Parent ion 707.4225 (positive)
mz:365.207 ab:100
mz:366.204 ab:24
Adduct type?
[2M+Na]+
Top-ranked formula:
C18H26N6O
Which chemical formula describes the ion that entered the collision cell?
C36H52N12NaO2+
MS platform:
Bruker timsTOF Pro 2
Energy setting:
40 eV
Collision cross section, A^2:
263.1
